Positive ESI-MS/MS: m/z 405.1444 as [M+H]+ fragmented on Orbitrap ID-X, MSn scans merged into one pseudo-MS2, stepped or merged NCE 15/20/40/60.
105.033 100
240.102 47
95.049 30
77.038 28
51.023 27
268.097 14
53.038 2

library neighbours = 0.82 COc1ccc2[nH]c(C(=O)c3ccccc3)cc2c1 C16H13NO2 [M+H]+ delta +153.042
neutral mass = 404.1372
formula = C23H20N2O5
fragments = 268.097 C16H14NO3+; 240.102 C15H14NO2+; 105.033 C7H5O+; 95.049 C6H7O+; 77.038 C6H5+
name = bentiromide
smiles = O=C(O)c1ccc(NC(=O)C(Cc2ccc(O)cc2)NC(=O)c2ccccc2)cc1
